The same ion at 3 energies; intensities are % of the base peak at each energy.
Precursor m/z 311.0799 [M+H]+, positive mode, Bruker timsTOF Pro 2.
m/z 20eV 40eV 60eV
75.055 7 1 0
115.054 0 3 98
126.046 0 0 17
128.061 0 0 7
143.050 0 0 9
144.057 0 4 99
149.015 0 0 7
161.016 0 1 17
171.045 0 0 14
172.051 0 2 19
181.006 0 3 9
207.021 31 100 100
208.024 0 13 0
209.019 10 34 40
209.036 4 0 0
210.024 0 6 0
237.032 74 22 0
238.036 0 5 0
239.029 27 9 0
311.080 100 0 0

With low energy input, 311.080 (C14H16ClN2O4+) is the prominent product ion; with high energy input, 207.021 (C11H8ClO2+) is.
FRAGMENTS	237.032 C12H10ClO3+; 207.021 C11H8ClO2+; 171.045 C11H7O2+; 161.016 C10H6Cl+
FORMULA	C14H15ClN2O4
SMILES	CN1C(=O)NC2c3cc(Cl)cc(O)c3OC13CCOCC23
